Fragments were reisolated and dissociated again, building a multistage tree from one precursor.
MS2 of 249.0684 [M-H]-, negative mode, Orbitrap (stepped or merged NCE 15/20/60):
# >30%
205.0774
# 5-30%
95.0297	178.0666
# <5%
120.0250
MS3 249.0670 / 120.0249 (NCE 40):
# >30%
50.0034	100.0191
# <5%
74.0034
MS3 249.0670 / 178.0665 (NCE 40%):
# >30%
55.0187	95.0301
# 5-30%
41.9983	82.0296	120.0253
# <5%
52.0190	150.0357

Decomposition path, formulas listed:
C12H10FN2O3-, minus C5H7NO3 gives C7H3FN-
C12H10FN2O3-, minus C2HNO2 gives C10H9FNO-
formula: C12H11FN2O3
smiles: O=C(O)C1=NN(Cc2ccc(F)cc2)C(=O)CC1
